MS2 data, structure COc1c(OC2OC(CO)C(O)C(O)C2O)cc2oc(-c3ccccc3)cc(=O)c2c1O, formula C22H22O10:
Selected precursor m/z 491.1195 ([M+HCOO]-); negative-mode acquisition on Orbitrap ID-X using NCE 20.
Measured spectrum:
44.9977 / 0.034 [CHO2-]; 283.0601 / 1.000 [C16H11O5-]; 325.0706 / 0.021 [C18H13O6-]; 445.1133 / 0.947 [C22H21O10-]
